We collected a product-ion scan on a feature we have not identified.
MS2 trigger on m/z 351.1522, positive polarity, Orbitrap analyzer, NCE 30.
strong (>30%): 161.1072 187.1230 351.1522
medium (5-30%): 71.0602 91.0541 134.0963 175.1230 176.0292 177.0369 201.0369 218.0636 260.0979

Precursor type [M+H]+; M(neutral) = 351.1522 - 1.0073 = 350.1449 Da.
Elemental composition C21H22N2OS (-1.0 ppm, RDBE 12), picked from 33 formulas within 5 ppm.
Identify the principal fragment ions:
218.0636 C12H12NOS+, loss of C9H11N
175.1230 C11H15N2+, loss of C10H8OS
161.1072 C10H13N2+, loss of C11H10OS
134.0963 C9H12N+, loss of C12H11NOS
91.0541 C7H7+, loss of C14H16N2OS; benzyl/tropylium
Answer: 3-(4-benzylpiperazin-1-yl)-6-methyl-4H-thiochromen-4-one; C21H22N2OS; Cc1ccc2scc(N3CCN(Cc4ccccc4)CC3)c(=O)c2c1
Remember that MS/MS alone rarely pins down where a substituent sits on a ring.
